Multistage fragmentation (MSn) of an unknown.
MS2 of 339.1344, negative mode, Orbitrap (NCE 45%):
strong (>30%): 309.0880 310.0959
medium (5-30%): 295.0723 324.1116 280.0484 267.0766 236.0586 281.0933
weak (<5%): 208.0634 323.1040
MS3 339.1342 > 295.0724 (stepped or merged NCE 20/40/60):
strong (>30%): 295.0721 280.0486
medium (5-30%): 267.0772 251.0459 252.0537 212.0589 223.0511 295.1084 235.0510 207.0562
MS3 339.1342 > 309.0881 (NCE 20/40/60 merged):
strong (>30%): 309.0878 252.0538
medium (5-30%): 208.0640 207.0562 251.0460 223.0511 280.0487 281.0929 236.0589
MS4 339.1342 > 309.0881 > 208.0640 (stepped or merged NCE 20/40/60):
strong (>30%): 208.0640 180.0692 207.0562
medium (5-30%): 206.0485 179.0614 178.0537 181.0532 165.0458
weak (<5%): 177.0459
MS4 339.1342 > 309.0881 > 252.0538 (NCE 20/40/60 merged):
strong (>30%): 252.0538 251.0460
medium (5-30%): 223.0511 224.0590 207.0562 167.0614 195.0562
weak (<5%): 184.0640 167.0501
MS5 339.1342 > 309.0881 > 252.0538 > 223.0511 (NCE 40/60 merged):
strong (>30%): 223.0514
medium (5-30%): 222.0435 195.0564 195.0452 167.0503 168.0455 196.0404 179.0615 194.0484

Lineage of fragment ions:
C19H19N2O4- -(C3H8)-> C16H11N2O4-
C19H19N2O4- -(C2H6)-> C17H13N2O4-
1. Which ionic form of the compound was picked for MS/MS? [M-H]-
2. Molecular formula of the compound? C19H20N2O4
3. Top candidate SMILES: CCOc1ccc(-c2[nH]ncc2-c2ccc(OC)c(OC)c2)c(O)c1
